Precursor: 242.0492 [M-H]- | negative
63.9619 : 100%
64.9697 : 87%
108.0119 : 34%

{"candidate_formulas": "C10H13NO4S (-0.2 ppm), C13H10ClN3 (+0.6 ppm), C5H14ClN5O2S (+3.3 ppm), C10H11ClFN3O (-4.1 ppm); 10 CHNOPSFCl formulas within 5 ppm", "formula": "C10H13NO4S", "smiles": "Cc1ccc(S(=O)(=O)N(C)C)cc1C(=O)O", "instrument": "Orbitrap ID-X", "collision_energy": "60% (normalized)"}
